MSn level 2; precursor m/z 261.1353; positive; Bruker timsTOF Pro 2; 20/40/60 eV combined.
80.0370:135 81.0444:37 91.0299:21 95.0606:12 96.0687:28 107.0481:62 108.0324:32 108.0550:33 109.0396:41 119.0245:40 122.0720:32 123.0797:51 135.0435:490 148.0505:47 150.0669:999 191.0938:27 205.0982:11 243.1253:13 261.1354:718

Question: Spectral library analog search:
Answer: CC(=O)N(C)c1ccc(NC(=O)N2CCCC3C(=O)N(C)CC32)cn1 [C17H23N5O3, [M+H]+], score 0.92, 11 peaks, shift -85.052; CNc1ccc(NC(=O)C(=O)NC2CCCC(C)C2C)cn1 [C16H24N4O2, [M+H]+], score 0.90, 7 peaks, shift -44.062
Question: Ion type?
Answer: [M+H]+
Question: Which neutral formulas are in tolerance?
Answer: C13H16N4O2 (+2.7 ppm), C13H24OS2 (+4.5 ppm), C10H20ClF3N2 (+5.0 ppm), C12H20O6 (+7.8 ppm); 11 CHNOPSFCl formulas within 10 ppm
Question: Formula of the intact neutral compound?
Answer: C13H16N4O2
Question: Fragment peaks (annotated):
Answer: 150.0669 C7H8N3O+; 148.0505 C7H6N3O+; 80.0370 C4H4N2+
Question: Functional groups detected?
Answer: amide; pyridine
Question: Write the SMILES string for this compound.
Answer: CCCc1cc(C(=O)Nc2ccc(NC)nc2)no1
